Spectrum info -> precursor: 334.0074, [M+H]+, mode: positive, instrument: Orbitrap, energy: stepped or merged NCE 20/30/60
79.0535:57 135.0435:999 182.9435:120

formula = C15H12BrNO3
diagnostic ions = 135.0435 = methylenedioxybenzyl or methoxybenzoyl
smiles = c1(C(=O)NCc2ccc3c(c2)OCO3)cccc(Br)c1
